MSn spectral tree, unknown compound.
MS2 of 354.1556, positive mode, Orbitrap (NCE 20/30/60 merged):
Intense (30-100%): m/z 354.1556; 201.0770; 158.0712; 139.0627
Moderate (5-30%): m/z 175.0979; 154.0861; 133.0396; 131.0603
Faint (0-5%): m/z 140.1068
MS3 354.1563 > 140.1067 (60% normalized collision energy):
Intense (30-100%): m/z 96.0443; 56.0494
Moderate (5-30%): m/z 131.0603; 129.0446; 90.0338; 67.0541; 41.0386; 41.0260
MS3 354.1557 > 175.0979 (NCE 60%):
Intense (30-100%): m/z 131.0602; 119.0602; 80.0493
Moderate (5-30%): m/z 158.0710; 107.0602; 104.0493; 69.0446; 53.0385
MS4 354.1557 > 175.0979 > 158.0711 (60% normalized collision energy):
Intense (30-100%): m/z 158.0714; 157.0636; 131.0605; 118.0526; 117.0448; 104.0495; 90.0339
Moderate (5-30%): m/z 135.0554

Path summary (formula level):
C18H20N5O3+ -(C9H9NO3)-> C9H11N4+ -(H3N)-> C9H8N3+
Adduct: [M+H]+
Formula: C18H19N5O3
Smiles: COc1ccc(OC)c(NC(=O)NCc2cccnc2-n2ccnc2)c1
